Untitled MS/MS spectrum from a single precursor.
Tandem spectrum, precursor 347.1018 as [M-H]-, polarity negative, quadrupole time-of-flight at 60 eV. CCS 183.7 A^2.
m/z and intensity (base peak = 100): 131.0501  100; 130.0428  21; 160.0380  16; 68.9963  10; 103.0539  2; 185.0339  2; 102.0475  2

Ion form [M-H]-; neutral M computed as 347.1018 + 1.0073 = 348.1091.
Exam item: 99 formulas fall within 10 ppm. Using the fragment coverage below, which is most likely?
C11H15F3N8S -0.5 ppm, 100%
C14H21ClN2O6 +0.8 ppm, 100%
C13H13FN8O3 -1.1 ppm, 100%
C18H15F3N2O2 +1.5 ppm, 100%
C16H12N8O2 +2.2 ppm, 100%
No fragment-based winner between C18H15F3N2O2 and C16H12N8O2; C18H15F3N2O2 is assigned (+1.5 ppm, RDBE 11).
Annotated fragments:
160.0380 C7H5F3N-, loss of C11H9NO2
131.0501 C9H7O-, loss of C9H7F3N2O
130.0428 C9H6O-, loss of C9H8F3N2O
68.9963 CF3-, loss of C17H14N2O2
Fragment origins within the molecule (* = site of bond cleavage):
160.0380 *c1ccc(C(F)(F)F)nc1C
131.0501 *Cc1cc2ccccc2o1
130.0428 *Cc1cc2ccccc2o1
68.9963 *C(F)(F)F
Structure: Cc1nc(C(F)(F)F)ccc1C(=O)NCCc1cc2ccccc2o1 (C18H15F3N2O2).
